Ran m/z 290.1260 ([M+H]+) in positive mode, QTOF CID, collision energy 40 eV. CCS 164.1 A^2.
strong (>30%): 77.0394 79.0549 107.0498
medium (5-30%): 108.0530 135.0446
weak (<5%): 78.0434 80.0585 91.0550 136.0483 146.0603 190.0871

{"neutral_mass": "289.1175", "precursor_ion": "C13H16N5O3+", "fragments": "135.0446 C8H7O2+, 107.0498 C7H7O+, 79.0549 C6H7+, 77.0394 C6H5+", "formula": "C13H15N5O3", "rdbe": "9", "groups": "amide, morpholine, furan", "smiles": "C(=O)(c1ccoc1C1CC1)N1CCOC(c2nnn[nH]2)C1", "name": "4-(2-cyclopropylfuran-3-carbonyl)-2-(1H-1,2,3,4-tetrazol-5-yl)morpholine"}
